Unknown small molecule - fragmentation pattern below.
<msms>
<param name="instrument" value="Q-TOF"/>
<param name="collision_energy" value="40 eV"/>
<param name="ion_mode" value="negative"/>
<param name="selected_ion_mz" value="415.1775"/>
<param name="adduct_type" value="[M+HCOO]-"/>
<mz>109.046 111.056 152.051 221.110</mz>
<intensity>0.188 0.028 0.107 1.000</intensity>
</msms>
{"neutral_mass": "370.1805", "precursor_ion": "C21H24FN4O4-", "fragments": "221.110 C12H14FN2O-; 109.046 C7H6F-", "formula": "C20H23FN4O2", "smiles": "c1cncc(C)c1CNC(=O)N1CCN(C(=O)c2ccc(C)c(F)c2)CC1"}
